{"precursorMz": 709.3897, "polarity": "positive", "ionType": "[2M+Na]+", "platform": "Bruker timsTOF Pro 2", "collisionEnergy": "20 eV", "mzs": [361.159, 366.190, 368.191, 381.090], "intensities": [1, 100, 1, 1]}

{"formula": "C18H25N5O2", "fragments": "366.190 C18H25N5NaO2+"}
